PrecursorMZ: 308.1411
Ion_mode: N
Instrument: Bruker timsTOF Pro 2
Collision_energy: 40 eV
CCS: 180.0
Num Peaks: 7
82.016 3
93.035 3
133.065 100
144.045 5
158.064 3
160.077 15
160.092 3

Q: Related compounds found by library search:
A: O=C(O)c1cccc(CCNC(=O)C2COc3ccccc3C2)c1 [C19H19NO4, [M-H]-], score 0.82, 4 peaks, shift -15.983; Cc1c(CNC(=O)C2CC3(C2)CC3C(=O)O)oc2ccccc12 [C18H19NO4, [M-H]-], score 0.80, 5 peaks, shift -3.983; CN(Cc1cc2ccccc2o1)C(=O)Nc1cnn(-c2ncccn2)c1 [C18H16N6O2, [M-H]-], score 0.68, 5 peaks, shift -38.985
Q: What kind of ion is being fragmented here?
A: [M-H]-
Q: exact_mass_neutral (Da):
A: 309.1477
Q: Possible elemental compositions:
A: C13H22F3N3S (-0.9 ppm), C12H25Cl2N5 (-1.1 ppm), C18H19N3O2 (+2.1 ppm), C15H23ClF3N (+4.1 ppm), C13H25FNO4P (-6.9 ppm); 26 CHNOPSFCl formulas within 10 ppm
Q: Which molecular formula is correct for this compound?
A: C18H19N3O2
Q: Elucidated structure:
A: c1(C)ccc(CNC(=O)NCc2oc3ccccc3c2C)cn1
